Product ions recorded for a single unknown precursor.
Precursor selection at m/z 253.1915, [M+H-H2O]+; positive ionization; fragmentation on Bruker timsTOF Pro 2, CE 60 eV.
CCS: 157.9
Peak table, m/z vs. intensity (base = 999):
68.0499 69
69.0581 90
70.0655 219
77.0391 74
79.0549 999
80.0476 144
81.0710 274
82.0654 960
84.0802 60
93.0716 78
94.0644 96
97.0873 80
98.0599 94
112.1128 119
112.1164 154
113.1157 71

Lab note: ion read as [M+H-H2O]+, so M = 253.1915 + 17.0033 = 270.1948 Da.
Candidates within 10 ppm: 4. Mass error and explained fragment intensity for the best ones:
C14H26N2O3 +1.6 ppm, 94%
C7H23FN8O2 +7.4 ppm, 46%
The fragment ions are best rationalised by C14H26N2O3 (delta +1.6 ppm, RDBE 3).
Formulas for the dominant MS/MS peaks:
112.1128 C7H14N+, loss of C7H11NO2
94.0644 C6H8N+, loss of C8H17NO2
82.0654 C5H8N+, loss of C9H17NO2
81.0710 C6H9+, loss of C8H16N2O2
80.0476 C5H6N+, loss of C9H19NO2
79.0549 C6H7+, loss of C8H18N2O2
70.0655 C4H8N+, loss of C10H17NO2
Suggested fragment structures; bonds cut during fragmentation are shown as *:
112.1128 *N(CC(*)(C)C)C1CC1
70.0655 *CN(*)C1CC1
Hence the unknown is CC(C)(O)CN(C(=O)NC1CCCOCC1)C1CC1, corresponding to C14H26N2O3.
